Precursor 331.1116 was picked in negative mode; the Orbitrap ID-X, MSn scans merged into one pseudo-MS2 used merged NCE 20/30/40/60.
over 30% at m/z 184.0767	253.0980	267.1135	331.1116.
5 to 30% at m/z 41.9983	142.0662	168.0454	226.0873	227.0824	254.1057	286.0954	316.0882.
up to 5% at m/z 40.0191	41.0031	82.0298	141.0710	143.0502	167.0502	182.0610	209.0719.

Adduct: [M-H]-
Neutral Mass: 332.1195
Formula: C17H20N2O3S
Fragments: 267.1135 C16H15N2O2-; 253.0980 C15H13N2O2-; 184.0767 C12H10NO-
Name: N-(1-methanesulfinylpropan-2-yl)-6-methyl-2-oxo-5-phenyl-1,2-dihydropyridine-3-carboxamide
Smiles: Cc1[nH]c(=O)c(C(=O)NC(C)C[S+](C)[O-])cc1-c1ccccc1
